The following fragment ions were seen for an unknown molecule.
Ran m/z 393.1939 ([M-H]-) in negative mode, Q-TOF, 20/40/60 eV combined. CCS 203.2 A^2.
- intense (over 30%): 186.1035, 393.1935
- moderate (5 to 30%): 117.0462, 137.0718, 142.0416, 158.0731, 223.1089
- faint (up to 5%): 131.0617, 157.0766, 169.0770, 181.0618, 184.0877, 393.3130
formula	C22H26N4O3
name	propan-2-yl 5-[2-(1H-1,3-benzodiazol-2-yl)pyrrolidine-1-carbonyl]-2,4-dimethyl-1H-pyrrole-3-carboxylate
smiles	Cc1[nH]c(C(=O)N2CCCC2c2nc3ccccc3[nH]2)c(C)c1C(=O)OC(C)C
